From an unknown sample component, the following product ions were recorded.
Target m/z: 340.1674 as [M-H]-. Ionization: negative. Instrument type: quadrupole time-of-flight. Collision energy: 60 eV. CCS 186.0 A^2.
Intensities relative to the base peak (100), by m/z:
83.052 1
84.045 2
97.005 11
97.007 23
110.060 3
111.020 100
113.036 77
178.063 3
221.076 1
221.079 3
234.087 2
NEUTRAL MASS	341.1739
PRECURSOR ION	C19H22N3O3-
FRAGMENTS	221.079 C10H11N3O3-, 113.036 C4H5N2O2-, 111.020 C4H3N2O2-, 97.005 C3HN2O2-
FORMULA	C19H23N3O3
RDBE	10
GROUPS	imide, urea, benzene ring
SMILES	Cc1noc(C)c1CCN1C(=O)NC(C)(CCc2ccccc2)C1=O
